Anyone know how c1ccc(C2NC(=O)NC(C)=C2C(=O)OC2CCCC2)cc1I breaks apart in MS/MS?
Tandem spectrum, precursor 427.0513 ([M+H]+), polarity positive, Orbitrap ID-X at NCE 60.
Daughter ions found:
**large (over 30%)** 130.042 256.947
**medium (5 to 30%)** 91.054 [C7H7+] 102.047 128.062 143.074 231.963 [C7H7IN+] 254.968 [C10H8I+] 257.942 [C8H5INO+] 269.979 [C10H9IN+] 280.948 [C11H6IO+] 297.975 [C11H9INO+]
**small (up to 5%)** 42.034 84.044 [C4H6NO+] 171.069 [C11H9NO+]
